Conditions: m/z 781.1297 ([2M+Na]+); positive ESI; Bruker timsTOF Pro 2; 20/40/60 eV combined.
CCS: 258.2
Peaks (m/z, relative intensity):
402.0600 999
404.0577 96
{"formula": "C18H13ClF3N3O", "precursor_ion": "C36H26Cl2F6N6NaO2+"}
